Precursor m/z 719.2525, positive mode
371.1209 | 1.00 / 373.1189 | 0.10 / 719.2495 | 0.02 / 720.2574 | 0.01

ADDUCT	[2M+Na]+
FORMULA	C18H21FN2O2S
INSTRUMENT	Bruker timsTOF Pro 2
COLLISION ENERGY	20/40/60 eV combined
CCS	268.4
